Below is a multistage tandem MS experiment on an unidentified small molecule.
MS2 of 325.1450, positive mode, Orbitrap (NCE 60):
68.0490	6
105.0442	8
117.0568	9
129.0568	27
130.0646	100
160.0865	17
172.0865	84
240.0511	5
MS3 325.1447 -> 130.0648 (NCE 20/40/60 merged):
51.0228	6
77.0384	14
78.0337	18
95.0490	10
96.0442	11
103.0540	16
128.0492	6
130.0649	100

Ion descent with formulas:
C18H18FN4O+ -(C9H10FN3O)-> C9H8N+
1. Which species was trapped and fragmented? [M+H]+
2. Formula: C18H17FN4O
3. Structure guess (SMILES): Cn1nc(-c2ccccn2)cc1CNC(=O)Cc1ccc(F)cc1
